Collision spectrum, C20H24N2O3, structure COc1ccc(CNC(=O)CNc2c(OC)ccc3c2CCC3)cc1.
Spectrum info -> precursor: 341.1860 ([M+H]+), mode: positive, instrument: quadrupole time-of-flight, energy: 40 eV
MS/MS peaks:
**over 30%** 121.065
**5 to 30%** 161.084 176.107
**up to 5%** 77.038 78.046 91.054
CCS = 188.8
